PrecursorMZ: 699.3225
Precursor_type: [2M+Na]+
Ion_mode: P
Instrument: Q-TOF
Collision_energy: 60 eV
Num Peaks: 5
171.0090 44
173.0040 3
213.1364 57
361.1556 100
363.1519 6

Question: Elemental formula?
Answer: C17H26N2O3S
Question: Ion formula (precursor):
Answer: C34H52N4NaO6S2+
Question: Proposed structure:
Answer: CCCS(=O)(=O)CC(=O)N1Cc2ccccc2N(C)CC1CC
